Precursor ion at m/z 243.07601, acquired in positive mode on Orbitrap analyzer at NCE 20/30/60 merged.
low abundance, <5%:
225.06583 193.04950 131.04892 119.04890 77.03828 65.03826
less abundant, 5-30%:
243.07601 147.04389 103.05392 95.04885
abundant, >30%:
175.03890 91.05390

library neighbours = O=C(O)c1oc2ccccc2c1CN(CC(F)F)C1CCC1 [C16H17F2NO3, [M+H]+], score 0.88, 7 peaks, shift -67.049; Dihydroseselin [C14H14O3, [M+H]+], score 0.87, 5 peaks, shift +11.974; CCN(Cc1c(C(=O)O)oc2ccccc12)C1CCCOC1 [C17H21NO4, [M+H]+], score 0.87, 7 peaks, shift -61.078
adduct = [M+H]+
neutral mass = 242.0691
formula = C13H10N2O3
rdbe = 10
groups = carboxylic acid, benzene ring, furan, pyrazole
smiles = O=C(O)c1oc2ccccc2c1Cn1cccn1
